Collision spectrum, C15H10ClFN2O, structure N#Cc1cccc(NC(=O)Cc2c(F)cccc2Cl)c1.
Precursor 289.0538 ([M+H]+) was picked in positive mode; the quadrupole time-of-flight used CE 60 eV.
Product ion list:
mz,intensity,formula
65.039,3,
83.029,6,
92.050,12,C6H6N+
102.034,8,C7H4N+
107.030,29,C7H4F+
108.037,19,C7H5F+
116.991,8,
118.053,3,C7H6N2+
119.061,7,C7H7N2+
143.007,100,C7H5ClF+
CCS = 166.1
